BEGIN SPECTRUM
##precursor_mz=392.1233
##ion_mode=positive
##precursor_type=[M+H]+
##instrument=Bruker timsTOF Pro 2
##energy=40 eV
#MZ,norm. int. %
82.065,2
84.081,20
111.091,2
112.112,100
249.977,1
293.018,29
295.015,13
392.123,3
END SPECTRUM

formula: C16H26ClN3O2S2
smiles: CN1CCCC1CCN1CCCN(S(=O)(=O)c2ccc(Cl)s2)CC1
